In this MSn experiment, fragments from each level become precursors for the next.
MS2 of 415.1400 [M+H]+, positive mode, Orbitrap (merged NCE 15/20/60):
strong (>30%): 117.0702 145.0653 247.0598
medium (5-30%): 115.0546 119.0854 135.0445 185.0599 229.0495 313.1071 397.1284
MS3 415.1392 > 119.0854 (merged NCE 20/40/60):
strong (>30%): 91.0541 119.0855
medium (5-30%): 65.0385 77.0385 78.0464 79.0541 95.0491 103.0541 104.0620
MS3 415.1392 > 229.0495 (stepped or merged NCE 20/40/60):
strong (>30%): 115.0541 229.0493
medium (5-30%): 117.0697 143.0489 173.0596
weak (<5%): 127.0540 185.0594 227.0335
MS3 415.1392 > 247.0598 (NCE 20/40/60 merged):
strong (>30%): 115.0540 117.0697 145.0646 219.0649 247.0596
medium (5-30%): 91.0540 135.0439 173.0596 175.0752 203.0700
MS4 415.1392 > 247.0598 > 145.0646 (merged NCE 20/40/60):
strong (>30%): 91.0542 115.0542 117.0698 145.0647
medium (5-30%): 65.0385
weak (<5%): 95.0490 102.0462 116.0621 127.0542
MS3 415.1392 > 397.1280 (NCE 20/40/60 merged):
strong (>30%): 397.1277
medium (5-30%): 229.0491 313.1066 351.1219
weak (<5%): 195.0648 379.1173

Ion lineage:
C22H23O8+ -(C9H14O4)-> C13H9O4+
C22H23O8+ -(C9H12O3)-> C13H11O5+ -(C3H2O4)-> C10H9O+
C22H23O8+ -(H2O)-> C22H21O7+
What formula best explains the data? C22H22O8
Assigned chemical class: Podophyllotoxins
Enter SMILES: c1c2c(cc3c1C(O)C1COC(=O)C1C3c1cc(OC)c(OC)c(OC)c1)OCO2
Molecule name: podophyllotoxin
Which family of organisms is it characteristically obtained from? Berberidaceae
